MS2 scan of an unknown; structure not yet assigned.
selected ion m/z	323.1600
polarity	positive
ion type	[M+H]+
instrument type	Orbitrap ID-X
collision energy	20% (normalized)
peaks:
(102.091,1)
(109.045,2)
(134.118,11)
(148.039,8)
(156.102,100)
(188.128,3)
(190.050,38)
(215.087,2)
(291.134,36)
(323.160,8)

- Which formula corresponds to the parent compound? C16H22N2O5
- Suggested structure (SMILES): COCCN(CCOC)C(=O)CCn1c(=O)oc2ccccc21
